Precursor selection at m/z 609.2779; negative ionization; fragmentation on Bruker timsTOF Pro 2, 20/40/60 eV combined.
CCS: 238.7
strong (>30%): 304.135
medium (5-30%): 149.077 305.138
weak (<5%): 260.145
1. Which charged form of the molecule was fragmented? [2M-H]-
2. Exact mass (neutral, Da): 305.1427
3. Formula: C17H20FNO3
4. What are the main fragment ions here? 304.135 C17H19FNO3-; 260.145 C16H19FNO-; 149.077 C10H10F-
5. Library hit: 1-[1-(3-fluorophenyl)cyclobutanecarbonyl]-3-methylpyrrolidine-3-carboxylic acid
6. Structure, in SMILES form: CC1(C(=O)O)CCN(C(=O)C2(c3cccc(F)c3)CCC2)C1
